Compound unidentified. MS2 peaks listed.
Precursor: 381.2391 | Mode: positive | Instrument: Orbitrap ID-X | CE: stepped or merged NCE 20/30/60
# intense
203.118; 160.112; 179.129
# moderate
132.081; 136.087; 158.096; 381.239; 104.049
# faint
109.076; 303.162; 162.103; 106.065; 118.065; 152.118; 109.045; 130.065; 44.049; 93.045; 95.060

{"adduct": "[M+H]+", "formula": "C21H28N6O", "groups": "aniline nitrogen; urea; benzene ring; piperidine; piperazine; pyrimidine", "smiles": "Cc1nccc(N2CCN(C(=O)NC3CCCN(c4ccccc4)C3)CC2)n1"}
